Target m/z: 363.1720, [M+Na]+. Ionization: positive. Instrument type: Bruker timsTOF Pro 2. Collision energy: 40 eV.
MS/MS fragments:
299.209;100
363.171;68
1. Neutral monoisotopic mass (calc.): 340.1821
2. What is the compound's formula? C17H28N2O3S
3. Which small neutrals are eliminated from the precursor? O2S (sulfur dioxide) to 299.209
4. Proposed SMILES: CC1(C)C2CCC13CS(=O)(=O)N(CC(=O)N1CCCCC1)C3C2
